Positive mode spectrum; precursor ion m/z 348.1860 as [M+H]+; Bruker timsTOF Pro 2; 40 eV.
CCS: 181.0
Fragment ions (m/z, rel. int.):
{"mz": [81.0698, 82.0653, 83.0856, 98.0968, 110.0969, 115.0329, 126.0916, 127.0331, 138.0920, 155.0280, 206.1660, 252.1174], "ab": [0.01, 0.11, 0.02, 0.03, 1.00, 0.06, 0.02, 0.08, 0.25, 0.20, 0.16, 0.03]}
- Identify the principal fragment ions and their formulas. 155.0280 C6H7N2OS+; 138.0920 C8H12NO+; 110.0969 C7H12N+
- Neutral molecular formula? C17H25N5OS
- Substructures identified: amide, tertiary amine, piperidine, pyrazole, thiazole
- SMILES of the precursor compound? Cc1cc(C)n(CC2CCCCN2CC(=O)N(C)c2nccs2)n1
